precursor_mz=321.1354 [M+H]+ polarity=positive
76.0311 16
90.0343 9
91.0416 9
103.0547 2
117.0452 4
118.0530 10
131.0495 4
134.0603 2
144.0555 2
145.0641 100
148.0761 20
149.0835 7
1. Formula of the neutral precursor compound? C18H16N4O2
2. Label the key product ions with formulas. 148.0761 C9H10NO+, 145.0641 C10H9O+, 76.0311 C6H4+
3. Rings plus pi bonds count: 13
4. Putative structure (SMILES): O=C(c1ccc(-n2cnnc2)cc1)N1CCCc2cccc(O)c21
5. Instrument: Bruker timsTOF Pro 2
6. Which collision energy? 60 eV
7. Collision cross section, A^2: 183.6
